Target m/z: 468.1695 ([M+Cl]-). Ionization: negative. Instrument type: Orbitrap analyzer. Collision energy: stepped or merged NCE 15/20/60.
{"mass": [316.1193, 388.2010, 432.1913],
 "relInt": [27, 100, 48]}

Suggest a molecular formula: C25H27N3O4
What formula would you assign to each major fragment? 432.1913 C25H26N3O4-
Losses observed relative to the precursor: ClH (hydrogen chloride) to 432.1913
IHD? 14
Moieties: lactone; alcohol; secondary amine; benzene ring; pyridine
Substance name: Belotecan
What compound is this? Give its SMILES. CCC1(O)C(=O)OCc2c1cc1n(c2=O)Cc2c-1nc1ccccc1c2CCNC(C)C
